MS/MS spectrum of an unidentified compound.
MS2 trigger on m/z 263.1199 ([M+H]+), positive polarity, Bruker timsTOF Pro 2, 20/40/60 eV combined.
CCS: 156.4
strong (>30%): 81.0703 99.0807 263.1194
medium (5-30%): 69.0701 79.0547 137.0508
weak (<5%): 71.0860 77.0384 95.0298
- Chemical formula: C14H15FN2O2
- Elucidated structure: c1ccc(F)cc1-c1noc(C2(C)CCOCC2)n1
